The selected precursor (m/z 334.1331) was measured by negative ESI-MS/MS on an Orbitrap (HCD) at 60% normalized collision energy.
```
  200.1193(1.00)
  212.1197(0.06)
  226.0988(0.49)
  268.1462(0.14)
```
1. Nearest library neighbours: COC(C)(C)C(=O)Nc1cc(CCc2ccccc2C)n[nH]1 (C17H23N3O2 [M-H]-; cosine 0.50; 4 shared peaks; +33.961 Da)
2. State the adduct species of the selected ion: [M+Cl]-
3. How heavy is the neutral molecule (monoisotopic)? 299.1634
4. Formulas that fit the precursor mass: C17H21N3O2 (+1.1 ppm), C10H21N9S (-1.2 ppm), C9H25N5O4S (+3.3 ppm); 11 CHNOPSFCl formulas within 5 ppm
5. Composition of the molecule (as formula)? C17H21N3O2
6. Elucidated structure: c1c(C)c(C)cc(C)c1-c1cc(NC(=O)C2CCOC2)n[nH]1
